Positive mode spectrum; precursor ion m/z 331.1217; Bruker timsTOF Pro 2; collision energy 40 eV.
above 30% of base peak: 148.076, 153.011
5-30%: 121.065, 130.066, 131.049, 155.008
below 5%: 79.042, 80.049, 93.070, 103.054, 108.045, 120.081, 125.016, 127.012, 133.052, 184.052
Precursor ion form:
[M+H]+
Molecular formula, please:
C18H19ClN2O2
Output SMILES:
Cc1ccc(C(=O)N(C)C2CCOC2c2cccnc2)c(Cl)c1
Compound:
2-chloro-N,4-dimethyl-N-[(2R,3S)-2-(pyridin-3-yl)oxolan-3-yl]benzamide
